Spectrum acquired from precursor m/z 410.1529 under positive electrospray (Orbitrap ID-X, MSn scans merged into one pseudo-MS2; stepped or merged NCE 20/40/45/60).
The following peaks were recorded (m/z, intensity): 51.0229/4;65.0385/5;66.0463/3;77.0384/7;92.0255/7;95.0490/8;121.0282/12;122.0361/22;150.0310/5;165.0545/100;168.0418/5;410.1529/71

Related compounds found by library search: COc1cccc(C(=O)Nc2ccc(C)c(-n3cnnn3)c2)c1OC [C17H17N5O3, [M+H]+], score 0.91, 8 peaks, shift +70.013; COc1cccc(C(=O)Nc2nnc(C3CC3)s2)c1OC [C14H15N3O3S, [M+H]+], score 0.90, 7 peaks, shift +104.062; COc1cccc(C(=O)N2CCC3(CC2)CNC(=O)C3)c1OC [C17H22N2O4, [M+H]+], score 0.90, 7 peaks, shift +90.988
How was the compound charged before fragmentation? [M+H]+
Formula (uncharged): C22H23N3O3S
What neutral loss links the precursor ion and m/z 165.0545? C13H15N3S
Substructure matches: amide, methoxy, thioether, benzene ring, pyrazole
Identify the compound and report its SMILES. COc1cccc(C(=O)Nc2c3c(nn2-c2cc(C)cc(C)c2)CSC3)c1OC
